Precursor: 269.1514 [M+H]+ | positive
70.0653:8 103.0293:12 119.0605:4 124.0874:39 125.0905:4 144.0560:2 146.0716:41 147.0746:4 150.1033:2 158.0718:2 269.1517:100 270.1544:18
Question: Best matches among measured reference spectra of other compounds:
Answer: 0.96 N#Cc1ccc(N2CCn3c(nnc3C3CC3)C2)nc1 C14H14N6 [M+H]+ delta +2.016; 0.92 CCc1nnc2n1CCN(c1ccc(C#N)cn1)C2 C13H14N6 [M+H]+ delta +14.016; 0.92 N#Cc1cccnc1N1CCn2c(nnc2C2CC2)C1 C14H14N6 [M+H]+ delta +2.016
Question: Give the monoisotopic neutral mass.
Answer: 268.1436
Question: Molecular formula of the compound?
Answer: C14H16N6
Question: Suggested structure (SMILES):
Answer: CC(C)c1nnc2n1CCN(c1ccc(C#N)cn1)C2
Question: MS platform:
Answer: Bruker timsTOF Pro 2
Question: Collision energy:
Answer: 20/40/60 eV combined
Question: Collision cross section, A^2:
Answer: 167.3
